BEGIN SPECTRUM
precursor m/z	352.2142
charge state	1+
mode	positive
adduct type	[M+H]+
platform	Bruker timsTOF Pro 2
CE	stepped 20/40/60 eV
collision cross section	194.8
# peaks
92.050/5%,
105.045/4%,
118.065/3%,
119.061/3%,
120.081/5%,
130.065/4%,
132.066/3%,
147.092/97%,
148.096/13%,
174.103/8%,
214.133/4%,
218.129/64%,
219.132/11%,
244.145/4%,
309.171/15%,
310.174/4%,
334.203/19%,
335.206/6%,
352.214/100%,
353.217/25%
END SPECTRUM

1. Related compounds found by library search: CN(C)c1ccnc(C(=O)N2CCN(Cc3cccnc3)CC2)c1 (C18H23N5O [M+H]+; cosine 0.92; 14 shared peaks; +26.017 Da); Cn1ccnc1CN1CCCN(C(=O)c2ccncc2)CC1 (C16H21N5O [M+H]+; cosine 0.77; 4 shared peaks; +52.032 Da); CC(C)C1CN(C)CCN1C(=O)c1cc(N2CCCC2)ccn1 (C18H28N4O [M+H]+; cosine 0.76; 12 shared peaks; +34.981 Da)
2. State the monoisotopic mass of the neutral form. 351.2059
3. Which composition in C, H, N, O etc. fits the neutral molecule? C20H25N5O
4. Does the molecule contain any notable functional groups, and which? amide; tertiary amine; pyridine; piperazine; pyrrolidine
5. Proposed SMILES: c1cc(CN2CCN(C(=O)c3cc(N4CCCC4)ccn3)CC2)ccn1
